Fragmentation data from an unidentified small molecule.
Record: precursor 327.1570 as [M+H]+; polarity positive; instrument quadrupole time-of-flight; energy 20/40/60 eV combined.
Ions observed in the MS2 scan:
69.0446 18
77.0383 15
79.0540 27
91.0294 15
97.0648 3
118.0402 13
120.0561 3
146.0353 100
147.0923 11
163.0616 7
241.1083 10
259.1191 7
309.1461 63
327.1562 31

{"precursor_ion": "C16H19N6O2+", "fragments": "309.1461 C16H17N6O+, 147.0923 C9H11N2+, 146.0353 C7H4N3O+, 118.0402 C6H4N3+, 91.0294 C5H3N2+, 79.0540 C6H7+, 77.0383 C6H5+, 69.0446 C3H5N2+", "neutral_losses": "H2O (water) to 309.1461", "formula": "C16H18N6O2", "groups": "amide, alcohol, pyridine, pyrazole", "smiles": "O=C(NC1CC(Cn2cccn2)CC1O)c1ccc2ncnn2c1"}
